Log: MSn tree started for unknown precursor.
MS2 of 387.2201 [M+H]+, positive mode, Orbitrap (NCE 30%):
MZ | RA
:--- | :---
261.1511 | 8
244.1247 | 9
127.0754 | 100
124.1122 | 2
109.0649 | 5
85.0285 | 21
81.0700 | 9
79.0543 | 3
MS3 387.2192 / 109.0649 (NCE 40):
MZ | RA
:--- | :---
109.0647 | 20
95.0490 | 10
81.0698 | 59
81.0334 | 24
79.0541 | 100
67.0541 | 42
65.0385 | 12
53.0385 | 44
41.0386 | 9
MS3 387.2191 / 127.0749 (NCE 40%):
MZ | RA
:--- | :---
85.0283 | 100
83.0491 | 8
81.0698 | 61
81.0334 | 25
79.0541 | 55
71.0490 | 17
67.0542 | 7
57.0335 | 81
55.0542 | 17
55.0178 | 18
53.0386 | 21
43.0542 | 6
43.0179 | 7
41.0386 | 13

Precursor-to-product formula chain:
C21H28FN4O2+, minus C14H19FN4O gives C7H9O+
C21H28FN4O2+, minus C14H17FN4 gives C7H11O2+
formula: C21H27FN4O2
smiles: N#Cc1cnc(N2CCC(C3(NC(=O)CCC4CCCO4)CC3)CC2)c(F)c1
